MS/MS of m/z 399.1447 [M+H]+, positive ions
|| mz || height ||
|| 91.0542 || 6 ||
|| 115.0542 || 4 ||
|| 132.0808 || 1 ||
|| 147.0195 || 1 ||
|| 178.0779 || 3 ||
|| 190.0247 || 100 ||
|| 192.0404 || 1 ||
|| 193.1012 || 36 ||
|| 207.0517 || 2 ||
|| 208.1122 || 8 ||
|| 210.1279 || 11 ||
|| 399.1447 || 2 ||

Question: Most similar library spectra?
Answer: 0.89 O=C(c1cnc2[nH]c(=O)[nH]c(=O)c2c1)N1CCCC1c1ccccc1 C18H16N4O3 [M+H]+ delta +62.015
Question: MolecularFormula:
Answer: C23H18N4O3
Question: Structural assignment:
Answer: O=C(c1cnc2[nH]c(=O)[nH]c(=O)c2c1)N1Cc2ccccc2C(c2ccccc2)C1
Question: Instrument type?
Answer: Orbitrap ID-X
Question: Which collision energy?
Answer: NCE 30%
